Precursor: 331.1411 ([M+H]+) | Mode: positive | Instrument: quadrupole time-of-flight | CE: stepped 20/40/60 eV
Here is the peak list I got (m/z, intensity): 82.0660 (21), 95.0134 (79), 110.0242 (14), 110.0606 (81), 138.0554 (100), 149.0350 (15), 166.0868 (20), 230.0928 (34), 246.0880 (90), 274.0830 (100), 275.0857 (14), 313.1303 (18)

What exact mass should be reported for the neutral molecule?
330.1328
Write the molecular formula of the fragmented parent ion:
C16H19N4O4+
Fragmentation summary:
274.0830 C13H12N3O4+; 246.0880 C12H12N3O3+; 230.0928 C12H12N3O2+; 138.0554 C7H8NO2+; 110.0606 C6H8NO+
Label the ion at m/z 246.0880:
C12H12N3O3+
Lost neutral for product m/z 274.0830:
C3H7N
Give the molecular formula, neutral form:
C16H18N4O4
DBE:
10
Detected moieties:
amide; furan
Report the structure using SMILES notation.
O=C(NCc1noc(-c2ccco2)n1)C1(C(=O)NC2CC2)CCC1
